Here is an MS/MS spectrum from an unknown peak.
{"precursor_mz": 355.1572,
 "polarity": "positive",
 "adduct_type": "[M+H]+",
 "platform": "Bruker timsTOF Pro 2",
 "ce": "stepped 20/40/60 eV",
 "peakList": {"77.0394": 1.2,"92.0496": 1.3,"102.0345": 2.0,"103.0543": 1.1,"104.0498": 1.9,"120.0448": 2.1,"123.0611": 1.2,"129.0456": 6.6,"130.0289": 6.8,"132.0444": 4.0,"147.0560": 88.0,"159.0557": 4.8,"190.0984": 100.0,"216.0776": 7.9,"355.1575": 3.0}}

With [M+H]+ as the ion type, we get M = 355.1572 - 1.0073 = 354.1499.
Elemental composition C19H19FN4O2 (+2.0 ppm, RDBE 12), picked from 68 formulas within 10 ppm.
Fragment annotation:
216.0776 C11H10N3O2+, loss of C8H10FN
159.0557 C9H7N2O+, loss of C10H13FN2O
130.0289 C8H4NO+, loss of C11H16FN3O
Observed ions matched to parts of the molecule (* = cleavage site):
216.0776 *C(=O)N(C)Cc1nc2ccccc2c(=O)[nH]1
159.0557 *Cc1nc2ccccc2c(=O)[nH]1
Note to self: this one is CN(Cc1nc2ccccc2c(=O)[nH]1)C(=O)NCCc1ccc(F)cc1, C19H19FN4O2.
